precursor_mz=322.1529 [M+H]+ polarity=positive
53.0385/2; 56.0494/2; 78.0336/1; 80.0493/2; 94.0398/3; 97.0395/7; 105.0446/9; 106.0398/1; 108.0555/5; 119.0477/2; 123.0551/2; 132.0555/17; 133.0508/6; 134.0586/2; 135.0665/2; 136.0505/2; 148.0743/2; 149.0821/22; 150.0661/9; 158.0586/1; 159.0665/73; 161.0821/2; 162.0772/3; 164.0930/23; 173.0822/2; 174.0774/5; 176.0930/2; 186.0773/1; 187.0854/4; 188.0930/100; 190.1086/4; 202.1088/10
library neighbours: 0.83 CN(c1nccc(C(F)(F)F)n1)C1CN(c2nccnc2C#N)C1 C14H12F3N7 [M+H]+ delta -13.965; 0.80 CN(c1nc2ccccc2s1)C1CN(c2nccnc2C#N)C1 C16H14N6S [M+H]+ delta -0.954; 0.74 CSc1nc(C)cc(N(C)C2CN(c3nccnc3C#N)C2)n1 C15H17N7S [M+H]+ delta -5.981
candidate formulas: C8H21F2N5O6 (-1.1 ppm), C12H16FN9O (-1.7 ppm), C15H15N9 (+1.8 ppm), C14H20ClN7 (-3.9 ppm); 15 CHNOPSFCl formulas within 5 ppm
formula: C15H15N9
precursor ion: C15H16N9+
smiles: CN(c1ncnc2c1ncn2C)C1CN(c2nccnc2C#N)C1
instrument: Orbitrap ID-X
collision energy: NCE 60
